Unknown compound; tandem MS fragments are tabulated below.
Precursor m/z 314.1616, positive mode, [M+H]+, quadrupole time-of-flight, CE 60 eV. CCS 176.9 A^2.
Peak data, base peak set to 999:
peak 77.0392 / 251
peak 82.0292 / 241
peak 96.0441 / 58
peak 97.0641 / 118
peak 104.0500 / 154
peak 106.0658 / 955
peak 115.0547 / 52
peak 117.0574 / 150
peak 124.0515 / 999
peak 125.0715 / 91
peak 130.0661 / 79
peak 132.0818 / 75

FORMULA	C16H19N5O2
GROUPS	amide; lactam; benzene ring
SMILES	CN(C(=O)Cc1cnnn1C)C1CCN(c2ccccc2)C1=O
